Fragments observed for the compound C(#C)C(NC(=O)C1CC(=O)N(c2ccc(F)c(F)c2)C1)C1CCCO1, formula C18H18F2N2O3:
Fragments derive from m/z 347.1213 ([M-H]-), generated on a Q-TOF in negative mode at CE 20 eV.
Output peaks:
│ Product m/z │ rel_int │
│ 98.025 │ 37 │
│ 106.030 │ 5 │
│ 122.062 │ 3 │
│ 152.072 │ 8 │
│ 162.092 │ 3 │
│ 176.072 │ 25 │
│ 188.072 │ 4 │
│ 206.082 │ 100 │
